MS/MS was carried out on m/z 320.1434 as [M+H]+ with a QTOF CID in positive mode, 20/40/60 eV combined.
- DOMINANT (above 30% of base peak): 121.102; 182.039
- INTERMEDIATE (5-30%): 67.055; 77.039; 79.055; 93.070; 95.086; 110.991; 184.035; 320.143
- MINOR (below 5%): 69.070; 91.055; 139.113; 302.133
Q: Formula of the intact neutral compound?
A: C16H21N3O2S
Q: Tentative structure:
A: O=C(CCC1CCCCC1)NCc1noc(-c2cccs2)n1
